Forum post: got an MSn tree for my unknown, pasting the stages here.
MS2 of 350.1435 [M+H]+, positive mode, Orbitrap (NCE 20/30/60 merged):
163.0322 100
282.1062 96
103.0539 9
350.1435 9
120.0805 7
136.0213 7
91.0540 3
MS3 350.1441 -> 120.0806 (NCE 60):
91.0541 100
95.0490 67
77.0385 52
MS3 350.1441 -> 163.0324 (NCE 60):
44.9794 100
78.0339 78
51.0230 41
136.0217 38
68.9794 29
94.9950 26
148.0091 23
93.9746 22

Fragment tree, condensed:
C19H20N5S+ -(C11H10N4S)-> C8H10N+
C19H20N5S+ -(C11H13N3)-> C8H7N2S+
- Which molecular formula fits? C19H19N5S
- 2D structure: c12nc(C)nc(NCc3ccccc3Cn3ccnc3)c1c(C)cs2
